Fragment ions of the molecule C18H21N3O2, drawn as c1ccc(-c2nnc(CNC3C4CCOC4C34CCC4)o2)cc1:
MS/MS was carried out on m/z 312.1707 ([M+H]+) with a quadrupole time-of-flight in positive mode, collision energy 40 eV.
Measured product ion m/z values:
# 5-30%
79.0542 [C6H7+],81.0697 [C6H9+],109.0653 [C7H9O+],91.0542 [C7H7+],137.0964 [C9H13O+],77.0383 [C6H5+]
# 30-100%
84.0808 [C5H10N+],147.0558 [C8H7N2O+]
Collision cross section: 182.5
